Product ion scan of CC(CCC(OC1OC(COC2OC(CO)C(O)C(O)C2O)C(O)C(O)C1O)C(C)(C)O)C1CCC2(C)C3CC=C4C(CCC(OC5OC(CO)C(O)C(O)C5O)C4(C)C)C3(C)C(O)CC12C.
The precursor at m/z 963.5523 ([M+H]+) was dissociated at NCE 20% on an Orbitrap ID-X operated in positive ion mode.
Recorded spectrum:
(85.028,19%) C4H5O2+
(127.039,13%) C6H7O3+
(127.112,8%)
(145.050,45%) C6H9O4+
(163.060,35%) C6H11O5+
(187.148,8%)
(189.164,6%)
(191.179,6%)
(203.179,6%)
(207.174,6%)
(325.113,29%) C12H21O10+
(405.352,25%)
(423.363,100%)
(441.373,75%)
(459.384,24%)
(603.427,9%) C36H59O7+
